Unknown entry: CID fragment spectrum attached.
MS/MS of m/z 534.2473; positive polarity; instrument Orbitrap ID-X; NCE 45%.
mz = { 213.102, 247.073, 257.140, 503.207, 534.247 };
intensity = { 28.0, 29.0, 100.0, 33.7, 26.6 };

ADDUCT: [M+H]+
FRAGMENTS: 503.207 C29H26F3N4O+, 257.140 C14H17N4O+, 213.102 C13H13N2O+
FORMULA: C30H30F3N5O
SMILES: CNC(=O)CCc1cc(-c2ccc(-c3ccc(C(F)(F)F)cc3)cc2)nn1-c1ccc(N2CCNCC2)cc1
NAME: ILK-IN-2
